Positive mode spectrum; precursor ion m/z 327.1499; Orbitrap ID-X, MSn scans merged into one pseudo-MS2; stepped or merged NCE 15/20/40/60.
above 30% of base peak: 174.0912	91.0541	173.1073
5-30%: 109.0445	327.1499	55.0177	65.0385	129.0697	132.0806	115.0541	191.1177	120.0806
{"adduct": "[M+H]+", "neutral_mass": "326.1431", "formula": "C19H19FN2O2", "precursor_ion": "C19H20FN2O2+", "name": "rac-2-(3-fluorophenyl)-N-[(2R,3S)-6-oxo-2-phenylpiperidin-3-yl]acetamide", "smiles": "O=C(Cc1cccc(F)c1)NC1CCC(=O)NC1c1ccccc1"}
